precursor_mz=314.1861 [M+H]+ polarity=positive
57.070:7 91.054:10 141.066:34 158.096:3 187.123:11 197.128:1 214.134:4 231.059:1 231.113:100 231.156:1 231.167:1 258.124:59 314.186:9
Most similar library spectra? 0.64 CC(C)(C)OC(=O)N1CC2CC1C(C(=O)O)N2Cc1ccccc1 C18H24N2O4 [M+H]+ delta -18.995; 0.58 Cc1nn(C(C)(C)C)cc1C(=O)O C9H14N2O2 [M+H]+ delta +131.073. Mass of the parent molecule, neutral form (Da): 313.1790. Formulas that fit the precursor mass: C18H23N3O2 (-0.6 ppm), C10H25ClFN7O (-1.6 ppm), C13H26F3N3S (-3.6 ppm), C15H24FN3O3 (-4.3 ppm); 13 CHNOPSFCl formulas within 5 ppm. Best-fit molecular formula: C18H23N3O2. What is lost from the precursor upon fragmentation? C4H8 (butene) to 258.124. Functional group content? tertiary amine, nitrile, carbamate, benzene ring, piperazine, pyrrolidine. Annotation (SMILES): CC(C)(C)OC(=O)N1CC2CC1C(C#N)N2Cc1ccccc1. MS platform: Orbitrap ID-X. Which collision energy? NCE 15%.
